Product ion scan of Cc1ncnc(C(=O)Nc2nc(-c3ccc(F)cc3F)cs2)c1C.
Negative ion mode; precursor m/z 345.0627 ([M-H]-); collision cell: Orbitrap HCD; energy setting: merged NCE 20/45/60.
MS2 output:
41.9981	3
107.0611	3
168.9926	7
175.0622	31
190.0004	10
191.0081	38
211.0140	4
325.0552	6
345.0625	100
